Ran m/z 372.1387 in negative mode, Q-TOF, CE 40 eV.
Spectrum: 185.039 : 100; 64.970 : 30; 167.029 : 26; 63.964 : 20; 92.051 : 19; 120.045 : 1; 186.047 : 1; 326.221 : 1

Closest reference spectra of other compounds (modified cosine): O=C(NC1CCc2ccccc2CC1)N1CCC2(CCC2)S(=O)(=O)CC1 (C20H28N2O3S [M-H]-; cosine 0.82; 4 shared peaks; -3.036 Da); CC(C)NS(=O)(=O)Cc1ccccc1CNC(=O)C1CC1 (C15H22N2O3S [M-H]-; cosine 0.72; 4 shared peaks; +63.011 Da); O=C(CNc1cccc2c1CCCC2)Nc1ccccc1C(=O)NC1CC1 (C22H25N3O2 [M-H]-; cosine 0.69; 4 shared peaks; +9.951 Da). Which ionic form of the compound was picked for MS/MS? [M-H]-. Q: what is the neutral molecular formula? C19H23N3O3S. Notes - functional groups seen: amide; sulfonamide; benzene ring; pyridine; piperidine. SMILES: Cc1ccc(CNS(=O)(=O)C2CCCN(C(=O)c3ccccc3)C2)cn1.
